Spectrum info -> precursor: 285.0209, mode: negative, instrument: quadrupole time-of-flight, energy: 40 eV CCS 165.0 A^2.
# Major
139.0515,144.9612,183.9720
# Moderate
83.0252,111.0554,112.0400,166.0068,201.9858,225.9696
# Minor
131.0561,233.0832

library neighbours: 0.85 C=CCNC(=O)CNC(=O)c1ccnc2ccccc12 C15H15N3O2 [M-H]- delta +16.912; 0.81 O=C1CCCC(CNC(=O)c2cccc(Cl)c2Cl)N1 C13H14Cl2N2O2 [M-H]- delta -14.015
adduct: [M-H]-
neutral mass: 286.0276
formula: C12H12Cl2N2O2
precursor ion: C12H11Cl2N2O2-
fragments: 225.9696 C9H4Cl2N2O-; 183.9720 C8H4Cl2N-; 166.0068 C8H5ClNO-; 144.9612 C6H3Cl2-; 139.0515 C6H7N2O2-; 112.0400 C5H6NO2-; 111.0554 C5H7N2O-; 83.0252 C3H3N2O-
groups: amide, benzene ring, aryl chloride
smiles: O=C(CNC(=O)c1ccc(Cl)c(Cl)c1)NC1CC1
